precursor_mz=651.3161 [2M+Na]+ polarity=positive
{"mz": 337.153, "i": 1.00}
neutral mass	314.1630
formula	C18H22N2O3
precursor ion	C36H44N4NaO6+
fragments	337.153 C18H22N2NaO3+
instrument	Bruker timsTOF Pro 2
collision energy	20 eV
ccs	243.0
